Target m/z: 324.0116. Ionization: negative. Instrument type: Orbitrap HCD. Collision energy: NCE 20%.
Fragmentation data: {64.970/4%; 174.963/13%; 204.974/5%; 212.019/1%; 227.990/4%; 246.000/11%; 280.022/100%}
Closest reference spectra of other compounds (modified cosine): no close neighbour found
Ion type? [M-H]-
Anyone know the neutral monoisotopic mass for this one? 325.0187
Formulas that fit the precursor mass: C8H7F3N5O4P (+0.3 ppm), C11H13ClFNO5S (+0.5 ppm), C10H11ClF2N3O3P (-1.8 ppm), C14H6F3NO5 (-2.9 ppm), C8H11ClF3NO7 (+3.9 ppm); 44 CHNOPSFCl formulas within 5 ppm
Which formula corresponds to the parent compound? C11H13ClFNO5S
What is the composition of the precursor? C11H12ClFNO5S-
Which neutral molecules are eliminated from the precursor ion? CO2 (carbon dioxide) to 280.022
Structure, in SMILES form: N(CCCF)S(=O)(=O)c1cc(Cl)cc(C(=O)O)c1OC
